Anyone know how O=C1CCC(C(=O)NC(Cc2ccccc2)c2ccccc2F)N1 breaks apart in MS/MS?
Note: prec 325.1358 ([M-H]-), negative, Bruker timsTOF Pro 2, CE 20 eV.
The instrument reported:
195.083(452) 221.084(228)[C15H11NO-] 222.092(630)[C15H12NO-] 234.081(976)[C12H11FN2O2-] 235.080(49)[C16H10FN-] 278.119(90)[C18H16NO2-] 305.128(290)[C19H17N2O2-] 325.137(1000)[C19H18FN2O2-]
